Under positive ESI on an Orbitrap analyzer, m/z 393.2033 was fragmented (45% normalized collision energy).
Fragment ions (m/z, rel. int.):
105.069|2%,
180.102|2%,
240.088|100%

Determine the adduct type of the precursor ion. [M+H]+. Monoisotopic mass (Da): 392.1961. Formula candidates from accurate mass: C21H24N6O2 (-0.1 ppm), C26H29FS (-3.5 ppm), C20H37ClOS2 (-3.6 ppm); 44 CHNOPSFCl formulas within 5 ppm. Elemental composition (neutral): C21H24N6O2. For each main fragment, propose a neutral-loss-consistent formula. 240.088 C12H10N5O+. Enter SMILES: COC1C2CC3CN(C(=O)Nc4c(-c5cnn(C)c5)nc5ccccn45)C1C3C2.
